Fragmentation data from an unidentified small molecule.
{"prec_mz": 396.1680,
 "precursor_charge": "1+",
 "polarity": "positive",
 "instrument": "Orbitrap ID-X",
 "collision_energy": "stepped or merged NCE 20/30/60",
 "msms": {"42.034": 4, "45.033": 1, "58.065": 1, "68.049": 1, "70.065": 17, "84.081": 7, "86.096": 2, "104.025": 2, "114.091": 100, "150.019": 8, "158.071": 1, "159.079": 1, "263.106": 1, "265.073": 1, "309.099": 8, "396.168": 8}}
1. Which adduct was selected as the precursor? [M+H]+
2. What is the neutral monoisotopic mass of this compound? 395.1594
3. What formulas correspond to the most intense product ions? 309.099 C16H13N4O3+; 150.019 C7H4NO3+; 114.091 C6H12NO+; 84.081 C5H10N+; 70.065 C4H8N+; 42.034 C2H4N+
4. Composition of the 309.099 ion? C16H13N4O3+
5. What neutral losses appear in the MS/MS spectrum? C4H9NO (morpholine) to 309.099
6. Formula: C20H21N5O4
7. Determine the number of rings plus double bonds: 13
8. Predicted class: Organoheterocyclic compounds / Benzimidazoles
9. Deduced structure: O=C(Nc1nc2ccccc2n1CCN1CCOCC1)c1cccc([N+](=O)[O-])c1
10. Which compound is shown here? IRAK-1-4 Inhibitor I
